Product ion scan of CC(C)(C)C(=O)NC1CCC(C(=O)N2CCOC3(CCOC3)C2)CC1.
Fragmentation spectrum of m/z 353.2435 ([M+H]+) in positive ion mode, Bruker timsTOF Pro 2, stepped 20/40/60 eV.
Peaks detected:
strong (>30%): m/z 81.0703 144.1023 252.1596 353.2439
medium (5-30%): m/z 74.0605 79.0548 83.0496 102.0918 126.0917 182.1542 210.1490
weak (<5%): m/z 82.0655 153.0914
CCS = 196.5
